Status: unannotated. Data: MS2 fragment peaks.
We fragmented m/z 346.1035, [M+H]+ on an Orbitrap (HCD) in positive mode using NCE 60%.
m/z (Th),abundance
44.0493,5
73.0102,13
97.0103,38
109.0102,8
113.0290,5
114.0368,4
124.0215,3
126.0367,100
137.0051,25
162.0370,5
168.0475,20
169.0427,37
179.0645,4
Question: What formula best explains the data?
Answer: C17H19N3OS2
Question: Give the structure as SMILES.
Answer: c1cccn1C(CC(=O)NCCc1nc(C)cs1)c1ccsc1
Question: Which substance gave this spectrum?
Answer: EiM08-39271
